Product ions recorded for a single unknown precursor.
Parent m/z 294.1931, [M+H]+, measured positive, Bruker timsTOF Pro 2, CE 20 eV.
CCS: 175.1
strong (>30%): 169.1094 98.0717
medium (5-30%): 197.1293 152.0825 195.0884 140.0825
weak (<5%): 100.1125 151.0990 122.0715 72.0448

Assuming [M+H]+, subtracting the adduct gives 294.1931 - 1.0073 = 293.1858 Da for the neutral.
8 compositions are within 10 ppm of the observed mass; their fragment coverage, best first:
C14H23N5O2 +2.2 ppm, 100%
C11H24FN5O3 -1.7 ppm, 99%
C12H28N3O3P -3.4 ppm, 85%
C9H24ClN9 +5.1 ppm, 47%
Top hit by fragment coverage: C14H23N5O2 [+2.2 ppm, RDBE 6]
The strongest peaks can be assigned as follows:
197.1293 C10H17N2O2+, loss of C4H7N3
195.0884 C8H11N4O2+, loss of C6H13N
169.1094 C7H13N4O+, loss of C7H11NO
152.0825 C7H10N3O+, loss of C7H14N2O
140.0825 C6H10N3O+, loss of C8H14N2O
98.0717 C4H8N3+, loss of C10H16N2O2
Fragment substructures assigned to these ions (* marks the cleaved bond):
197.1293 *C(=O)CCNC(=O)NC1CCCCC1
195.0884 *C(=O)NCCC(=O)Nc1ccn(C)n1
169.1094 *NCCC(=O)Nc1ccn(C)n1
152.0825 *CCC(=O)Nc1ccn(C)n1
These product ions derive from Cn1ccc(NC(=O)CCNC(=O)NC2CCCCC2)n1, molecular formula C14H23N5O2.
